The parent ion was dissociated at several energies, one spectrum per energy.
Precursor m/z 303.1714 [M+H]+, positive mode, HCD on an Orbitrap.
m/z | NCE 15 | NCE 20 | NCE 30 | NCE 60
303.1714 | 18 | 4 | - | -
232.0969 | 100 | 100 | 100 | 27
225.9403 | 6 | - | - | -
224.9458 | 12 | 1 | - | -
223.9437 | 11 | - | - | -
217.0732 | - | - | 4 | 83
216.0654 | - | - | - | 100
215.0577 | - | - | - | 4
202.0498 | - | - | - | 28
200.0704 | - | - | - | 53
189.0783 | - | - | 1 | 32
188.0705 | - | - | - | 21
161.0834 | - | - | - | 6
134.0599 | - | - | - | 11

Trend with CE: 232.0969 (C13H14NO3+) dominant early, 216.0654 (C12H10NO3+) dominant late.
{"formula": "C17H22N2O3", "smiles": "COc1ccc(OC)c2c(=O)c(CN3CCCC3)c(C)[nH]c12"}
